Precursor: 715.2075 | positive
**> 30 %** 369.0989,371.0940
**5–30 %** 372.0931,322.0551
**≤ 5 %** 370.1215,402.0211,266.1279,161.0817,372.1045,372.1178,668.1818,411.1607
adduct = [2M+Na]+
neutral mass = 346.1084
formula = C18H19ClN2O3
rdbe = 10
instrument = Bruker timsTOF Pro 2
collision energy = stepped 20/40/60 eV
ccs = 254.2
